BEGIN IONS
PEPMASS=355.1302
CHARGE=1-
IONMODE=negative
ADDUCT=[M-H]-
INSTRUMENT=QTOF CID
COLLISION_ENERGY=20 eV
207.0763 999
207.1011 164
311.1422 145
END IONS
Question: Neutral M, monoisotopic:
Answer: 356.1372
Question: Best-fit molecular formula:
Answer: C19H20N2O5
Question: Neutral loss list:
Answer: CO2 (carbon dioxide) to 311.1422
Question: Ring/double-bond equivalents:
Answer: 11
Question: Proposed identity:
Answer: 5-({[5-oxo-1-(2-phenylethyl)pyrrolidin-3-yl]formamido}methyl)furan-2-carboxylic acid
Question: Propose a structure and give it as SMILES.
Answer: O=C(O)c1ccc(CNC(=O)C2CC(=O)N(CCc3ccccc3)C2)o1
